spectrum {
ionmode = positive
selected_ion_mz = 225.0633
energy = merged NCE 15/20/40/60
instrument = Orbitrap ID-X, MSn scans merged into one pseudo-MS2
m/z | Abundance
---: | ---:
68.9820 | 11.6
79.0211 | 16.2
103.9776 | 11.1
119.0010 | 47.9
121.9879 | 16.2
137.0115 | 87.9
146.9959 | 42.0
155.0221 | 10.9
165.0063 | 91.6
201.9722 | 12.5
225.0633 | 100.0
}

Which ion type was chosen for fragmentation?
[M+Na]+
What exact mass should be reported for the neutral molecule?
202.0742
What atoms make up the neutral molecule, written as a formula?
C11H10N2O2
Precursor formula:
C11H10N2NaO2+
Annotated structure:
Cc1cn(-c2ccccc2)nc1C(=O)O
